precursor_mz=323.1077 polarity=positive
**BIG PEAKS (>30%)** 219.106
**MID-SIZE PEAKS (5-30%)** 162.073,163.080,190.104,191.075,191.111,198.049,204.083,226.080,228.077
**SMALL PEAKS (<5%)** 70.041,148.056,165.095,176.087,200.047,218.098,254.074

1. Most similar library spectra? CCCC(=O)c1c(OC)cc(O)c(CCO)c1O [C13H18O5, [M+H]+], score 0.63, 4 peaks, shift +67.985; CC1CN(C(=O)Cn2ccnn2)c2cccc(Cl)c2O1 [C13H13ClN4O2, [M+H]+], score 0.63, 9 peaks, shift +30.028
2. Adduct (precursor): [M+H]+
3. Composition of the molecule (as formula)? C15H16ClFN4O
4. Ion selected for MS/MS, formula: C15H17ClFN4O+
5. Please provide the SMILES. Cc1c(F)cc(Cl)c2c1CCCN2C(=O)C(C)n1cncn1
6. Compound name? 1-(8-chloro-6-fluoro-5-methyl-1,2,3,4-tetrahydroquinolin-1-yl)-2-(1H-1,2,4-triazol-1-yl)propan-1-one
7. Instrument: Bruker timsTOF Pro 2
8. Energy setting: 40 eV
9. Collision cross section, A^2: 172.9
